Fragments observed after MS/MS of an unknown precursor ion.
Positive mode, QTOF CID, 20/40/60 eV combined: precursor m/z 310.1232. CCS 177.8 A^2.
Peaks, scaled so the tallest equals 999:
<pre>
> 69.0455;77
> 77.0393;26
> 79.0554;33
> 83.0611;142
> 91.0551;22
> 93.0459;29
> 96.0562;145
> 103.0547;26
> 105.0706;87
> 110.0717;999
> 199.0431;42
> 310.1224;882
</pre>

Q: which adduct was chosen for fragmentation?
[M+H]+
MolecularFormula:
C14H19N3O3S
Putative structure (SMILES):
COc1c(C)cc(S(=O)(=O)N(C)c2cnn(C)c2)cc1C
